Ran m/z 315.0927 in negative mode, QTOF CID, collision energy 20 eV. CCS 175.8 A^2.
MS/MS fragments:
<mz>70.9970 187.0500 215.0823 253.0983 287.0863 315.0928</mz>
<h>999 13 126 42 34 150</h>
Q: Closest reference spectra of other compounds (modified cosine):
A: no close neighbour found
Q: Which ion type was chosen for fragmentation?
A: [M-H]-
Q: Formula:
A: C15H16N4O2S
Q: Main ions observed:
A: 215.0823 C12H11N2O2-
Q: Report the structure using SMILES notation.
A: c1ccc(N2CCCC(NC(=O)c3snnc3C)C2=O)cc1
